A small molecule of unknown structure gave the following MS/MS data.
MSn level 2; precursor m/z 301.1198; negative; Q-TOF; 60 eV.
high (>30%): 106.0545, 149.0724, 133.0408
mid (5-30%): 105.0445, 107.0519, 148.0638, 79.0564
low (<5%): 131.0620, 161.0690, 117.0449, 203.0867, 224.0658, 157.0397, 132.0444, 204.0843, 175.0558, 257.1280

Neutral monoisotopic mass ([M-H]-): 301.1198 + 1.0073 = 302.1271 Da
A 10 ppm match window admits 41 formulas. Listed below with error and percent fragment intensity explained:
C16H18N2O4 +1.4 ppm, 98%
C10H19N6O3P +4.8 ppm, 100%
C9H15FN8O3 +6.5 ppm, 100%
Result: C16H18N2O4 (+1.4 ppm, RDBE 9). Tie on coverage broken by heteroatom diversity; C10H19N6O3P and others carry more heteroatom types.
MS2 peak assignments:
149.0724 C8H9N2O-, loss of C8H8O3
133.0408 C7H5N2O-, loss of C9H12O3
131.0620 C8H7N2-, loss of C8H10O4
107.0519 C7H7O-, loss of C9H10N2O3
106.0545 C6H6N2-, loss of C10H11O4
79.0564 C6H7-, loss of C10H10N2O4
Substructures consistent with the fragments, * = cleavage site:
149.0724 *Nc1ccc(NC(C)=O)cc1
106.0545 *Nc1ccc(N*)cc1
79.0564 *C1CC=CCC1*
Our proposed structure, CC(=O)Nc1ccc(NC(=O)C2CC=CCC2C(=O)O)cc1, matches the formula C16H18N2O4.
